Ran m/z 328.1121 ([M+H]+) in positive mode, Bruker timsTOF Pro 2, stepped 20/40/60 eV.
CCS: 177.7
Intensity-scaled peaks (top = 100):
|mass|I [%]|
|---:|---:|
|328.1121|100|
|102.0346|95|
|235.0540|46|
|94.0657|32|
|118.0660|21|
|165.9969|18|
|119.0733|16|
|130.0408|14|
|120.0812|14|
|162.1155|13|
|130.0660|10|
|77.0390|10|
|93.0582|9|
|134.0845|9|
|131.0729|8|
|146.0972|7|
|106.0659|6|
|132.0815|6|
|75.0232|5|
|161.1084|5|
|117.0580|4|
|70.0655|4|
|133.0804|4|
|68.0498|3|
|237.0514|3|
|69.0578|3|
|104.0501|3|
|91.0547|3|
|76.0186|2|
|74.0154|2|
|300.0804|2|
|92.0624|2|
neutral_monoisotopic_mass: 327.1041. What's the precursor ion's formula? C17H18N3O2S+. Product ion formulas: 235.0540 C11H11N2O2S+; 165.9969 C7H4NO2S+; 118.0660 C8H8N+; 102.0346 C7H4N+; 94.0657 C6H8N+. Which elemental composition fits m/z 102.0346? C7H4N+. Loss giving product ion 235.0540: C6H7N. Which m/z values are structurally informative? 77.0390 = phenyl. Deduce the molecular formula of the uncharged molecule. C17H17N3O2S. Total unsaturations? 11. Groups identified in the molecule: aniline nitrogen; nitrile; sulfonamide; benzene ring; pyrrolidine. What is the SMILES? c1(S(=O)(=O)N2CCC(Nc3ccccc3)C2)ccc(C#N)cc1.
